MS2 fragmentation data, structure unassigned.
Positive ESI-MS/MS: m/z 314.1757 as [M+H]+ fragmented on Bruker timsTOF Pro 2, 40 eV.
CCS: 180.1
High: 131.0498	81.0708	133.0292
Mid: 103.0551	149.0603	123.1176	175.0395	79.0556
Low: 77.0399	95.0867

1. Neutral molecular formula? C19H23NO3
2. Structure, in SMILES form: CC(NC(=O)CC1OC(=O)c2ccccc21)C1CC2CCC1C2
